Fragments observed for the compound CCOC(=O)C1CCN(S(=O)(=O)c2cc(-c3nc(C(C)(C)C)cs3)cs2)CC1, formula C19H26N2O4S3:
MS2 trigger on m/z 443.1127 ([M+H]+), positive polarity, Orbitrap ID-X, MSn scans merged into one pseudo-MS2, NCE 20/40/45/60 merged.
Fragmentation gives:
82.0649 127
164.0381 51
165.0547 58
166.0685 78
174.0371 57
206.0093 66
207.0170 112
222.0408 457
223.0485 376
240.0516 119
286.0041 190
305.1152 117
315.0299 288
369.0763 259
397.0719 60
443.1125 999
